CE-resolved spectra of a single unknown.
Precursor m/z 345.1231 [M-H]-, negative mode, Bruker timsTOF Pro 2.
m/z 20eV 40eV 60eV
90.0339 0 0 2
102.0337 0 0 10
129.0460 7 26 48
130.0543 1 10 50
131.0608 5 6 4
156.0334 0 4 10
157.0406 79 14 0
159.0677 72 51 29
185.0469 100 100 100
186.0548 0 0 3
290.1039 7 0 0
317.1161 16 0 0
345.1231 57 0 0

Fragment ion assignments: 185.0469 C9H5N4O-, 159.0677 C8H7N4-, 129.0460 C8H5N2-
Based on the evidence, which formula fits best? C17H14N8O
Q: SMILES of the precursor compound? O=C(Cc1ccc(-n2cnnn2)cc1)Nc1cc(-c2ccncc2)n[nH]1
